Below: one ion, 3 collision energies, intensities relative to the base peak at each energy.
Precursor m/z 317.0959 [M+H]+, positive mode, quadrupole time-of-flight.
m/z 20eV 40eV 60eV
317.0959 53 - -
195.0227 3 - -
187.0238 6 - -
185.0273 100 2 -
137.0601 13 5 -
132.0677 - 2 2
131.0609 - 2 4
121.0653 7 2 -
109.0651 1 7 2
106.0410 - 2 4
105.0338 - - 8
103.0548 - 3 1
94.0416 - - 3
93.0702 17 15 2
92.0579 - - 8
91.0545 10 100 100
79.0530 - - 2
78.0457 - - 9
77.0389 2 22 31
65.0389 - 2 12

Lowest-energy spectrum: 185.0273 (C8H9O3S+) on top. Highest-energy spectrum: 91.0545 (C7H7+) on top.
{"fragments": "185.0273 C8H9O3S+; 93.0702 C7H9+; 91.0545 C7H7+; 77.0389 C6H5+", "formula": "C16H16N2O3S", "smiles": "COc1ccc(C)cc1S(=O)(=O)n1c(C)nc2ccccc21"}
